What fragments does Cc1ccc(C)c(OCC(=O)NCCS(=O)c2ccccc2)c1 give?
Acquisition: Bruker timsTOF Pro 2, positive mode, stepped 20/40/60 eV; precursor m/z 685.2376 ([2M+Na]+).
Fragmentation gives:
| m/z | Height | Annotation |
| :--- | :--- | :--- |
| 157.0628 | 6 | C9H10NaO+ |
| 228.1001 | 19 | C12H15NNaO2+ |
| 354.1141 | 100 | C18H21NNaO3S+ |
CCS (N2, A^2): 267.6
